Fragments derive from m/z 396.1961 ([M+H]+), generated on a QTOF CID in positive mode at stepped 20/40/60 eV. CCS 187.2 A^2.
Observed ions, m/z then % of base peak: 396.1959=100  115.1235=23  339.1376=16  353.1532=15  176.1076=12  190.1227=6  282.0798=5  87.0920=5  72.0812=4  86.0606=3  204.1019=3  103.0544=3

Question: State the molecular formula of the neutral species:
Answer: C19H29N3O4S
Question: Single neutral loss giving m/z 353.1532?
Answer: C2H5N
Question: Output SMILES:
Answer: C1CCN(C(=O)CCc2ccc(S(=O)(=O)N3CCOCC3)cc2)CCN1C
